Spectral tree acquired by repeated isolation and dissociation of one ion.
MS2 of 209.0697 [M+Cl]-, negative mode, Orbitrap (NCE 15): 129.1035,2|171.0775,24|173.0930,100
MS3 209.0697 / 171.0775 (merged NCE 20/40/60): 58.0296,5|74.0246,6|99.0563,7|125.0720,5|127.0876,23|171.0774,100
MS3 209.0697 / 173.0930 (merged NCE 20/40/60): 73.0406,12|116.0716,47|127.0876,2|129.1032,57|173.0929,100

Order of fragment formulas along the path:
C7H14ClN2O3-, minus ClH3 gives C7H11N2O3-
C7H14ClN2O3-, minus ClH gives C7H13N2O3-
Formula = C7H14N2O3
Class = Carboxylic acids and derivatives / Amino acids, peptides, and analogues
Smiles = CC(C)C(NC(=O)CN)C(=O)O
Name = Glycyl-L-valine
